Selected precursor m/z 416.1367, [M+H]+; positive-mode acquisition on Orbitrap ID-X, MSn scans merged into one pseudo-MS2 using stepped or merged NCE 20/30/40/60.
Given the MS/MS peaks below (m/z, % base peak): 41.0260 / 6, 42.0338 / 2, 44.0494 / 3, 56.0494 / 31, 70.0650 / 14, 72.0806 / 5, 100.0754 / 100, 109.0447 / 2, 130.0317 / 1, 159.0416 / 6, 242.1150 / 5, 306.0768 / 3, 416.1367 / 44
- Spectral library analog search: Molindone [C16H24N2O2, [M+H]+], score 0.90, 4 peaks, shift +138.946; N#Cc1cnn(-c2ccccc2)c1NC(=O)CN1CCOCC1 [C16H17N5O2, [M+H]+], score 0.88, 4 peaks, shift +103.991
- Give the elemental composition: C21H22ClN3O4
- Precursor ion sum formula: C21H23ClN3O4+
- Major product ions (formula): 159.0416 C8H5N3O+, 100.0754 C5H10NO+, 72.0806 C4H10N+, 70.0650 C4H8N+, 56.0494 C3H6N+, 41.0260 C2H3N+
- Can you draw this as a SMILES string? CC(Oc1ccccc1Cl)C(=O)Nc1ccc2onc(CN3CCOCC3)c2c1
